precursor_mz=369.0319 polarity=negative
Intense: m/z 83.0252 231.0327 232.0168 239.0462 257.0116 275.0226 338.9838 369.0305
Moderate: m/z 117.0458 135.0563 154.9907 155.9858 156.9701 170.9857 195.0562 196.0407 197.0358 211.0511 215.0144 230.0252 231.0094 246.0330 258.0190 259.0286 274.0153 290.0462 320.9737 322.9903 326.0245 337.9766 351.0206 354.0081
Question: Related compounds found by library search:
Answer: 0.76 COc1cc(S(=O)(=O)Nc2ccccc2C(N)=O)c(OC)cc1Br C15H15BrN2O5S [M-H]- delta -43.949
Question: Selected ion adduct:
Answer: [M-H]-
Question: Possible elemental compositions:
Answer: C15H15ClN2O5S (+0.4 ppm), C11H19ClF3O4PS (+2.6 ppm), C10H16Cl2N6O3S (+2.7 ppm), C16H13F2O6P (-7.0 ppm), C7H15ClF3N6O2PS (+9.8 ppm); 190 CHNOPSFCl formulas within 10 ppm
Question: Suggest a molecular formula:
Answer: C15H15ClN2O5S
Question: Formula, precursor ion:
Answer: C15H14ClN2O5S-
Question: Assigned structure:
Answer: COc1cc(S(=O)(=O)Nc2ccccc2C(N)=O)c(OC)cc1Cl
Question: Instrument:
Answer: Bruker timsTOF Pro 2
Question: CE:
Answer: 40 eV
Question: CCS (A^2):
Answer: 177.4
